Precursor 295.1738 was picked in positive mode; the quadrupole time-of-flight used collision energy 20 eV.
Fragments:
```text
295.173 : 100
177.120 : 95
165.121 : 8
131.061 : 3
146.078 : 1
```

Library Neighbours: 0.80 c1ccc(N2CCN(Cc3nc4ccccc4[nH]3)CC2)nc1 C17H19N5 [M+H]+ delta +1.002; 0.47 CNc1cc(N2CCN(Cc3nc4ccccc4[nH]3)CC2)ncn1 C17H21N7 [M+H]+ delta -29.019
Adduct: [M+H]+
Neutral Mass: 294.1656
Candidate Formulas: C15H20F2N4 (+3.1 ppm), C13H26O7 (-4.5 ppm), C14H22N4O3 (-9.1 ppm), C10H23FN6OS (+9.2 ppm); 17 CHNOPSFCl formulas within 10 ppm
Formula: C15H20F2N4
Smiles: FC(F)CN1CCCN(Cc2nc3ccccc3[nH]2)CC1
